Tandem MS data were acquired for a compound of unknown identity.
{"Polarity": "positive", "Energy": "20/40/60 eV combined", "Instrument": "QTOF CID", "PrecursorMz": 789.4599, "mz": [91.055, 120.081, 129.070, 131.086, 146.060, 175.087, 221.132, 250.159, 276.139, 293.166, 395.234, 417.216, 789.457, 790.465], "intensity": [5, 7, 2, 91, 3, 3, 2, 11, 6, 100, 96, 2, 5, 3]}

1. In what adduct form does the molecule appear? [2M+H]+
2. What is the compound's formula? C24H30N2O3
3. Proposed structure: O=C(NCc1ccc(COC2CCOCC2)cc1)NCc1ccc(C2CC2)cc1
